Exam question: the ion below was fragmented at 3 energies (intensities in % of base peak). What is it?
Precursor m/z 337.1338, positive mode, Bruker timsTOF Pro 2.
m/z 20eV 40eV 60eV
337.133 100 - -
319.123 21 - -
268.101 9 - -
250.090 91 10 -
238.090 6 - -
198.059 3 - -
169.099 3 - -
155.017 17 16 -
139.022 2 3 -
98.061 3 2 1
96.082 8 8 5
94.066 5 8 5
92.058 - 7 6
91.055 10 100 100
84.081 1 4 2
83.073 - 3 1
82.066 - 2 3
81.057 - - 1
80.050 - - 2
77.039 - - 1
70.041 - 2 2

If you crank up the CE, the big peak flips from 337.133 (C15H21N4O3S+) to 91.055 (C7H7+).
Question: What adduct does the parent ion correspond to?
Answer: [M+H]+
Question: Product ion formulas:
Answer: 319.123 C15H19N4O2S+, 250.090 C13H16NO2S+, 155.017 C7H7O2S+, 91.055 C7H7+
Question: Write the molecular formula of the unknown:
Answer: C15H20N4O3S
Question: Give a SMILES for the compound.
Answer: Cc1cccc(S(=O)(=O)N2CCCC(O)(Cn3ccnn3)C2)c1
